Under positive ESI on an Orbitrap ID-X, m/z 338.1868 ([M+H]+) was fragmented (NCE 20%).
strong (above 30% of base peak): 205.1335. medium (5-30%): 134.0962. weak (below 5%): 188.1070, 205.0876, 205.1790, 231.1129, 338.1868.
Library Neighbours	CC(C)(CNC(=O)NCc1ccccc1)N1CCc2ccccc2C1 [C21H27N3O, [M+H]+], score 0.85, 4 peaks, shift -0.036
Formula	C20H23N3O2
Fragments	231.1129 C13H15N2O2+, 205.1335 C12H17N2O+, 134.0962 C9H12N+
Smiles	Cc1ccc(N2CCC(NC(=O)Nc3ccccc3C)C2=O)cc1C
Name	3-[1-(3,4-DIMETHYLPHENYL)-2-OXOPYRROLIDIN-3-YL]-1-(2-METHYLPHENYL)UREA
